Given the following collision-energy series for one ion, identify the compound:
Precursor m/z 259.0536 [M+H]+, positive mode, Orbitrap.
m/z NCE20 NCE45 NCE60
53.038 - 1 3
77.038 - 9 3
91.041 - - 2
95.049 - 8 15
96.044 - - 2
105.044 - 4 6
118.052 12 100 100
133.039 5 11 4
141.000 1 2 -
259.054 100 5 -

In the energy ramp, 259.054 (C13H11N2O2S+) starts as the base peak and 118.052 (C7H6N2+) ends as it.
Q: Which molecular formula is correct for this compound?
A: C13H10N2O2S
Q: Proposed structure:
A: O=S(=O)(c1ccccc1)n1ccc2ncccc21
Q: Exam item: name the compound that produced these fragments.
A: 1-(Phenylsulfonyl)-4-azaindole
